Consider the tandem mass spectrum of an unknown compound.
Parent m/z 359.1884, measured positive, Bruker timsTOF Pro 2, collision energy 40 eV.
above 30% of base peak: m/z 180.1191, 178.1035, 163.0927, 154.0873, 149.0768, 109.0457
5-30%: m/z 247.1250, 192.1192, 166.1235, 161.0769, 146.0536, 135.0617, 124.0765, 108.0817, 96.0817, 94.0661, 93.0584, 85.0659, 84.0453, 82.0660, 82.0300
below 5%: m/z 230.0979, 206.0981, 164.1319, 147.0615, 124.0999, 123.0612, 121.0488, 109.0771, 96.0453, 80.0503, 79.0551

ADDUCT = [M+H]+
FORMULA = C19H23FN4O2
SMILES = CC1(Cn2cc(C(=O)N3CCC(Cc4ccc(F)cc4)C3)nn2)COC1
